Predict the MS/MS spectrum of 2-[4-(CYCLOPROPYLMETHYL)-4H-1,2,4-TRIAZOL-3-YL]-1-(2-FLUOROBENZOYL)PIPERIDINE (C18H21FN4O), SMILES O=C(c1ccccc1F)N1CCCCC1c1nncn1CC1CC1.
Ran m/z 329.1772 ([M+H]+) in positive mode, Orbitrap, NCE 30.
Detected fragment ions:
329.1763 (17, C18H22FN4O+), 275.1304 (100, C14H16FN4O+), 246.1038 (9), 206.0974 (23, C12H13FNO+), 190.1337 (3, C11H16N3+), 136.0866 (16, C7H10N3+), 124.0865 (11, C6H10N3+), 123.0237 (69, C7H4FO+), 84.0804 (8, C5H10N+), 70.0648 (6, C4H8N+), 55.0540 (11, C4H7+)
